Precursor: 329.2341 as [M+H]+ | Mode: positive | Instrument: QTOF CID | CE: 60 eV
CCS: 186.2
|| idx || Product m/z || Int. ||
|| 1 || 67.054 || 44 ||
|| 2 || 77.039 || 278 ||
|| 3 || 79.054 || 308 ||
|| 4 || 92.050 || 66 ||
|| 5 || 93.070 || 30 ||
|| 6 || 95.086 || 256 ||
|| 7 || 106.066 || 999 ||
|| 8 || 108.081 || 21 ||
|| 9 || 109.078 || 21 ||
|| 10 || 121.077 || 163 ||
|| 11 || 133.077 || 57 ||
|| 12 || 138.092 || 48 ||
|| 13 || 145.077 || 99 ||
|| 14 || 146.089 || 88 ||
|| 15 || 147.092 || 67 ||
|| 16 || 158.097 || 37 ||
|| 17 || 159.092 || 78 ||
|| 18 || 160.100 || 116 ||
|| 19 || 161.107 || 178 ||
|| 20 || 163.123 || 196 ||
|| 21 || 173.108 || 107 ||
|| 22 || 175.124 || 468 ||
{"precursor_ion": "C19H29N4O+", "formula": "C19H28N4O", "groups": "aniline nitrogen; urea; pyridine; pyrrolidine", "smiles": "Cc1ccc(CNC(=O)N2CC3CCCC3C2)c(N2CCCC2)n1", "name": "N-{[6-methyl-2-(pyrrolidin-1-yl)pyridin-3-yl]methyl}-octahydrocyclopenta[c]pyrrole-2-carboxamide"}
